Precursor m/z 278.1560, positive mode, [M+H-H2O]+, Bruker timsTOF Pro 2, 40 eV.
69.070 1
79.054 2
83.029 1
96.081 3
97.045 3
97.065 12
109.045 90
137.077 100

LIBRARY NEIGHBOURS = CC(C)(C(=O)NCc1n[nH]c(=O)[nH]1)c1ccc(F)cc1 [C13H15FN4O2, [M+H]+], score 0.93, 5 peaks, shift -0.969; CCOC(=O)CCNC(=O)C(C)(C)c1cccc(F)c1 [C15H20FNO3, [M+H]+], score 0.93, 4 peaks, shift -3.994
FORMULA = C16H22FNO3
FRAGMENTS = 137.077 C9H10F+, 109.045 C7H6F+, 97.065 C6H9O+, 96.081 C6H10N+
GROUPS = amide, alcohol, benzene ring, aryl fluoride
SMILES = CC(C)(C(=O)NCC1(O)CCOCC1)c1cccc(F)c1
NAME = 2-(3-fluorophenyl)-N-[(4-hydroxyoxan-4-yl)methyl]-2-methylpropanamide
